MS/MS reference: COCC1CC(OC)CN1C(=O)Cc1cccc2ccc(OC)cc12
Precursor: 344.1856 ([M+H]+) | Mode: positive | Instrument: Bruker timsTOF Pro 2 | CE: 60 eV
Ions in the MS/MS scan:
**major** 128.0626 [C10H8+], 171.0814 [C12H11O+]
**moderate** 82.0655 [C5H8N+], 114.0918 [C6H12NO+], 141.0706 [C11H9+], 156.0576 [C11H8O+]
**minor** 80.0499 [C5H6N+], 115.0551 [C9H7+]
Ion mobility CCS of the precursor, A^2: 178.3
